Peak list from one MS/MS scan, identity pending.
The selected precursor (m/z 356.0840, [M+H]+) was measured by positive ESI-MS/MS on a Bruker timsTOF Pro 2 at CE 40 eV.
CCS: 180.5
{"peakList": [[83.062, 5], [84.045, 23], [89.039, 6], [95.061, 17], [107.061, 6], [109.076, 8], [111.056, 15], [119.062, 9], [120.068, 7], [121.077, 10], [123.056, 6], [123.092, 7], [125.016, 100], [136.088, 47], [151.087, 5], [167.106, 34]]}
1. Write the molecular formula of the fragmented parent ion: C15H19ClN3O3S+
2. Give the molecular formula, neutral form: C15H18ClN3O3S
3. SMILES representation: Cc1ccc(Cl)cc1S(=O)(=O)NC1CCOC1c1cnn(C)c1
4. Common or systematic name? 5-chloro-2-methyl-N-[(2R,3S)-2-(1-methyl-1H-pyrazol-4-yl)oxolan-3-yl]benzene-1-sulfonamide
